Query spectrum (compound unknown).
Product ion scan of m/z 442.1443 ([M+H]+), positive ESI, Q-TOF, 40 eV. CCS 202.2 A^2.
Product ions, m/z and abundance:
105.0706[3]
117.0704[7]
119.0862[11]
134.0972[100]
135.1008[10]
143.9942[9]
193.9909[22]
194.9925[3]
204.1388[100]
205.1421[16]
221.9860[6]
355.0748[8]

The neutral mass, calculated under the [M+H]+ assumption, is 442.1443 - 1.0073 = 441.1370 Da.
Accurate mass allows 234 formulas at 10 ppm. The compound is C20H25F2N3O2S2 (+3.2 ppm, 9 rings plus double bonds).
Observed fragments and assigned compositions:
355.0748 C16H17F2N2OS2+, loss of morpholine (C4H9NO)
221.9860 C7H6F2NOS2+, loss of C13H20N2O
204.1388 C13H18NO+, loss of C7H8F2N2OS2
193.9909 C6H6F2NS2+, loss of C14H20N2O2
117.0704 C9H9+, loss of C11H17F2N3O2S2
Q: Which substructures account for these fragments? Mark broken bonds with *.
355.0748 *CC(NC(=O)Cc1sc(SC(F)F)nc1C)c1ccc(C)cc1
221.9860 *C(=O)Cc1sc(SC(F)F)nc1C
204.1388 *C(CN1CCOCC1)c1ccc(C)cc1
193.9909 *Cc1sc(SC(F)F)nc1C
We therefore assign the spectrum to Cc1ccc(C(CN2CCOCC2)NC(=O)Cc2sc(SC(F)F)nc2C)cc1, a compound of formula C20H25F2N3O2S2.
